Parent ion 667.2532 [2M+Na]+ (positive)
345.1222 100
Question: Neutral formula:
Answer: C19H18N2O3
Question: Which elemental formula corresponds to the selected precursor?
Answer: C38H36N4NaO6+
Question: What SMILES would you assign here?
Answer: COc1cccc(C(=O)N(C)Cc2cc3ccccc3[nH]c2=O)c1
Question: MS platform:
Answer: Bruker timsTOF Pro 2
Question: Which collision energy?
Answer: 40 eV
Question: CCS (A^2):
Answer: 259.2
